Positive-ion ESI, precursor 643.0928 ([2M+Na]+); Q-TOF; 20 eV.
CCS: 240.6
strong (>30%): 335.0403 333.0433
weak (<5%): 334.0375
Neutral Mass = 310.0520
Formula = C14H12ClFN2O3
Rdbe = 9
